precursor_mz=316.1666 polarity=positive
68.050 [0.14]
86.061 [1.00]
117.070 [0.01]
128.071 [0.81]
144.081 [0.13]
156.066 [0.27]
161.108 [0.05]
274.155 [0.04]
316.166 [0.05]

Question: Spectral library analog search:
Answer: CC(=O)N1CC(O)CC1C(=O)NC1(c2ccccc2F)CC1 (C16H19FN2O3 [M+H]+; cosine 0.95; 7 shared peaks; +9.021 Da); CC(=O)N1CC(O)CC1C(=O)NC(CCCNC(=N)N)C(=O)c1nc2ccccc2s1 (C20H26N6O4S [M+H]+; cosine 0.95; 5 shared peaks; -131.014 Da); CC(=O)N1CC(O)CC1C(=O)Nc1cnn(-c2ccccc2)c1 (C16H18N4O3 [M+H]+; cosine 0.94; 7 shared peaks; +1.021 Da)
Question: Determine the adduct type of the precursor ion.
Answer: [M+H]+
Question: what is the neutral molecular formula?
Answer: C17H21N3O3
Question: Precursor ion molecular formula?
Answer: C17H22N3O3+
Question: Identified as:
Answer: (2R,4R)-1-acetyl-4-hydroxy-N-[2-(1H-indol-4-yl)ethyl]pyrrolidine-2-carboxamide
Question: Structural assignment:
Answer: CC(=O)N1CC(O)CC1C(=O)NCCc1cccc2[nH]ccc12
Question: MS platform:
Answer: Bruker timsTOF Pro 2
Question: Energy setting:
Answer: 20/40/60 eV combined
Question: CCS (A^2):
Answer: 168.2
